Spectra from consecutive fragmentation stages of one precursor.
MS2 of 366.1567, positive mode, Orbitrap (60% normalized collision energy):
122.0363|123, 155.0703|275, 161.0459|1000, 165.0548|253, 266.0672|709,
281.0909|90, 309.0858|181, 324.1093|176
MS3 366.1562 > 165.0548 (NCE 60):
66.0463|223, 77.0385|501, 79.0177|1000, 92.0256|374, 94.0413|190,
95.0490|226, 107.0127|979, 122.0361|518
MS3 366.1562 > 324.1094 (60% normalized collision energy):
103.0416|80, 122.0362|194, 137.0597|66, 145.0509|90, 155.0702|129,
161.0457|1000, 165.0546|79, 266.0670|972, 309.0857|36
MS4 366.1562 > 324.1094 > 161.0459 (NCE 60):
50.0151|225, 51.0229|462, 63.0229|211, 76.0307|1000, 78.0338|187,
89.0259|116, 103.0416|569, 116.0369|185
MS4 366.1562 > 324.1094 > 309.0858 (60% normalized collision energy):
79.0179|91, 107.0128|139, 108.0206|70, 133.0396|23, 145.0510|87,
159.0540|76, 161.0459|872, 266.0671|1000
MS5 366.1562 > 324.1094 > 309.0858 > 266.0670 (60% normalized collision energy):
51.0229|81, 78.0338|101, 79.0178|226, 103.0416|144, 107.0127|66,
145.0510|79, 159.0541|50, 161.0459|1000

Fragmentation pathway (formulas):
C19H20N5O3+ -(C3H6)-> C16H14N5O3+ -(CH3)-> C15H11N5O3+
Q: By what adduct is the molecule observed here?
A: [M+H]+
Q: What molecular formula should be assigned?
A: C19H19N5O3
Q: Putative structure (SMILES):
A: c1(-c2cc(OC)cc(OC)c2)nc(-c2ccc3nnn(C(C)C)c3c2)no1
Q: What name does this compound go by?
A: 6-[5-(3,5-DIMETHOXYPHENYL)-1,2,4-OXADIAZOL-3-YL]-1-(PROPAN-2-YL)-1H-1,2,3-BENZOTRIAZOLE
